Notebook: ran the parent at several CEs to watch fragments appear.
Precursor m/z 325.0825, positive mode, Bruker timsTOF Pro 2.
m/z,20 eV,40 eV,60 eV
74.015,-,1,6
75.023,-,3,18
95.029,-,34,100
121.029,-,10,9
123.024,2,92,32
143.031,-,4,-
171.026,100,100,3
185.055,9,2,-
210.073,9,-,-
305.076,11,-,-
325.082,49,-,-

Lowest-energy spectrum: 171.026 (C8H5F2O2+) on top. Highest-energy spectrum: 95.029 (C6H4F+) on top.
{"adduct": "[M+H]+", "fragments": "305.076 C15H14FN2O2S+, 171.026 C8H5F2O2+, 123.024 C7H4FO+, 121.029 C7H5O2+, 95.029 C6H4F+, 75.023 C6H3+", "formula": "C15H14F2N2O2S", "smiles": "Cc1csc(N(C(=O)c2ccccc2OC(F)F)C2CC2)n1"}
